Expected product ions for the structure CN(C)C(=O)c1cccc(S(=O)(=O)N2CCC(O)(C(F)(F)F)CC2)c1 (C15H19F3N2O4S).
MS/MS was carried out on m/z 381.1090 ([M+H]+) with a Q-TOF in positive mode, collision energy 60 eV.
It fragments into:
{"peaks": [[72.0446,526,"C3H6NO+"],[75.0230,748,"C6H3+"],[77.0386,367,"C6H5+"],[79.0540,199,"C6H7+"],[82.0650,131,"C5H8N+"],[91.0544,359],[100.0755,113,"C5H10NO+"],[103.0179,927,"C7H3O+"],[104.0255,586,"C7H4O+"],[105.0333,554,"C7H5O+"],[120.0810,496,"C8H10N+"],[130.0464,111,"C6H6F2N+"],[148.0761,469,"C9H10NO+"],[149.0836,765,"C9H11NO+"],[150.0532,999,"C6H7F3N+"],[168.0632,502,"C6H9F3NO+"]]}
Collision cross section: 184.9
